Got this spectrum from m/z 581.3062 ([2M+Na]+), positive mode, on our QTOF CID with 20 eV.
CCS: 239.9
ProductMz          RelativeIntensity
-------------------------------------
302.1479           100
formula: C14H21N3O3
